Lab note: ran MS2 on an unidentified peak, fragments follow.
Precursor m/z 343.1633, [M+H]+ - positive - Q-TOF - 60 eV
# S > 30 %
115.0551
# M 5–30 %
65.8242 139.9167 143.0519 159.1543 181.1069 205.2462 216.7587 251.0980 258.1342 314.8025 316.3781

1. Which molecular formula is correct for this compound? C17H21F3N2O2
2. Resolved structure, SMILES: CC(C)(C)c1ccc(C(=O)NCC(=O)N2CCC2C(F)(F)F)cc1
3. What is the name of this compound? 4-tert-butyl-N-{2-oxo-2-[2-(trifluoromethyl)azetidin-1-yl]ethyl}benzamide
